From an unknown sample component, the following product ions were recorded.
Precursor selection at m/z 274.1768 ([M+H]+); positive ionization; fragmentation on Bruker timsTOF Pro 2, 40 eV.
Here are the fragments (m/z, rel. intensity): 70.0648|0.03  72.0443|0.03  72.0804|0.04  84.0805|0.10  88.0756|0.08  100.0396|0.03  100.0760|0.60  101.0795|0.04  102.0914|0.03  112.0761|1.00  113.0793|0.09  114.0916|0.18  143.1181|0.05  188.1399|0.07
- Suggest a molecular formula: C12H23N3O4
- Resolved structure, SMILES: COCCC(=O)N(CC(N)=O)CC1CN(C)CCO1
- Annotated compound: N-(carbamoylmethyl)-3-methoxy-N-[(4-methylmorpholin-2-yl)methyl]propanamide
